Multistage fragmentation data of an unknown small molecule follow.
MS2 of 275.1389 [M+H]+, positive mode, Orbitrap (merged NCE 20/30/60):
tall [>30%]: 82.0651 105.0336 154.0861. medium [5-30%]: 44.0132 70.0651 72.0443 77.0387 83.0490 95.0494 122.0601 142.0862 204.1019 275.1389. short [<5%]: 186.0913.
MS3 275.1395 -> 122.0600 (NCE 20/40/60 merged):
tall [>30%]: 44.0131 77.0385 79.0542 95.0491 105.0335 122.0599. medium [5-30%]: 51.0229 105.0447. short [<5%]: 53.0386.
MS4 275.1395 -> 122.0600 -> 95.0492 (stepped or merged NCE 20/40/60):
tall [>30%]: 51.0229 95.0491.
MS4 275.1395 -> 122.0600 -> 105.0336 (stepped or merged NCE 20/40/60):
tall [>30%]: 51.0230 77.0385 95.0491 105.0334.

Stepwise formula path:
C15H19N2O3+ -(C8H11NO2)-> C7H8NO+ -(CHN)-> C6H7O+
C15H19N2O3+ -(C8H11NO2)-> C7H8NO+ -(H3N)-> C7H5O+
Formula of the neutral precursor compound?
C15H18N2O3
Structure, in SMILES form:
CC1OC2(CCN(C(=O)c3ccccc3)CC2)NC1=O
